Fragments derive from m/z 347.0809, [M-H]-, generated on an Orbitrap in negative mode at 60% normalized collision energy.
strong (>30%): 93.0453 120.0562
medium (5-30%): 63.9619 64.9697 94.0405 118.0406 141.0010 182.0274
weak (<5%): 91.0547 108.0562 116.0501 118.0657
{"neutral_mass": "348.0892", "candidate_formulas": "C14H20O8S (+0.8 ppm), C13H18F2N4OS2 (-2.4 ppm), C15H16N4O4S (-3.0 ppm); 49 CHNOPSFCl formulas within 5 ppm", "formula": "C15H16N4O4S", "groups": "carboxylic acid; sulfonamide; benzene ring; piperazine", "smiles": "O=C(O)c1ccccc1S(=O)(=O)N1CCN(c2cnccn2)CC1"}
